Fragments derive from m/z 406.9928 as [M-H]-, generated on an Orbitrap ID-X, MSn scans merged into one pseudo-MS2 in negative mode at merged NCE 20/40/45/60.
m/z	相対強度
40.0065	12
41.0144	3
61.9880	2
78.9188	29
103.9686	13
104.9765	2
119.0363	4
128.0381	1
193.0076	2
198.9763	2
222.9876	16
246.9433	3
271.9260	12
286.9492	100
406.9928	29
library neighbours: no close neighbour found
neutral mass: 408.0004
formula: C14H13BrN6O2S
fragments: 78.9188 Br-
groups: sulfonamide, benzene ring, pyrimidine, aryl bromide
smiles: CCc1cc(S(=O)(=O)Nc2ncnn2-c2ncccn2)ccc1Br
